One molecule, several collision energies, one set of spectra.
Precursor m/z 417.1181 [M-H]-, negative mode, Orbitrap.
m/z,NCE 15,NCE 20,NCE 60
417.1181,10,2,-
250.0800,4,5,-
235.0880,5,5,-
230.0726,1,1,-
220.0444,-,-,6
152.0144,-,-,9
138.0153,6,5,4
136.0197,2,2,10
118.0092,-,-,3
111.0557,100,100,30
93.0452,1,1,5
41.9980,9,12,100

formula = C20H17F3N4O3
smiles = COc1ccc(NC(=O)N2CCCC2c2nc(-c3ccc(F)cc3F)no2)cc1F
